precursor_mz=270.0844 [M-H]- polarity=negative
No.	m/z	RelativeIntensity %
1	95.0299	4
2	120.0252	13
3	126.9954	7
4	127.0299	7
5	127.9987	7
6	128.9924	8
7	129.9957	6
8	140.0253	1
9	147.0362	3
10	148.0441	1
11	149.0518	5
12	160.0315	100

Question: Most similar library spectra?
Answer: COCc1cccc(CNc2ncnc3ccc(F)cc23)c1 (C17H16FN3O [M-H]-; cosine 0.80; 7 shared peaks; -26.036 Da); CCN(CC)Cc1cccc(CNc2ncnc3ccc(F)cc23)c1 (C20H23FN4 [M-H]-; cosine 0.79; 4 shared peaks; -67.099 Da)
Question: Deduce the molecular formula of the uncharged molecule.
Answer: C15H11F2N3
Question: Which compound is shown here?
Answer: Spautin-1
Question: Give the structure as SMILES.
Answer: Fc1ccc(CNc2ncnc3ccc(F)cc23)cc1
Question: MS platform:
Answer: Orbitrap ID-X
Question: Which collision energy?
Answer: NCE 60
